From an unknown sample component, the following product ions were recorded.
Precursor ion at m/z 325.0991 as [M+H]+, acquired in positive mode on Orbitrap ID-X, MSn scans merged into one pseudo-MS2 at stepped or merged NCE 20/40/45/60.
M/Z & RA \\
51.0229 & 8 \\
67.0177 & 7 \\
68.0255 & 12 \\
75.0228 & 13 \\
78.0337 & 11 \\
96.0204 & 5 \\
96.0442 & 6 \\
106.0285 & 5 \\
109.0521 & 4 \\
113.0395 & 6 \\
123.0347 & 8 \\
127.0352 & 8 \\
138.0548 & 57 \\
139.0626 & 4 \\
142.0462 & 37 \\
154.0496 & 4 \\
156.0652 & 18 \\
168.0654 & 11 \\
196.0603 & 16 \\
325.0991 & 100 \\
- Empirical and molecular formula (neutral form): C15H14F2N2O4
- Structure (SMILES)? COc1cn(CC(=O)Nc2ccc(F)cc2F)c(CO)cc1=O
